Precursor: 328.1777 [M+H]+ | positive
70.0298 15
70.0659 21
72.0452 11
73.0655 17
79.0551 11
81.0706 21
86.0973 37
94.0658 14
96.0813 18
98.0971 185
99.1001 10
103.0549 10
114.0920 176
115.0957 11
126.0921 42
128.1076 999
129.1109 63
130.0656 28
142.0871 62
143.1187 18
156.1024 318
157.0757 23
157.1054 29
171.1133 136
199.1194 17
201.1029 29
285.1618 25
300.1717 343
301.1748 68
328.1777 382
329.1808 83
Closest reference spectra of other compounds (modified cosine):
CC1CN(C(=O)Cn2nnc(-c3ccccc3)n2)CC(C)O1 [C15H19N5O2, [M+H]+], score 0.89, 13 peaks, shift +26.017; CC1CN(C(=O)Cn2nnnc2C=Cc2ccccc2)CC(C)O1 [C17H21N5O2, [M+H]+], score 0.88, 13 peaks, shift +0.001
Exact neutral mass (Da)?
327.1695
Formula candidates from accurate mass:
C9H23ClFN9O (+1.9 ppm), C15H26N3O3P (-2.3 ppm), C17H21N5O2 (+2.7 ppm), C11H23F2N5O4 (-4.2 ppm); 30 CHNOPSFCl formulas within 10 ppm
State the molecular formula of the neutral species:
C17H21N5O2
Give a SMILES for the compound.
CC1(C)CN(C(=O)Cn2nnnc2C=Cc2ccccc2)CCO1
Which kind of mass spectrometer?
Bruker timsTOF Pro 2
CE:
20/40/60 eV combined
Collision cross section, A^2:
189.5
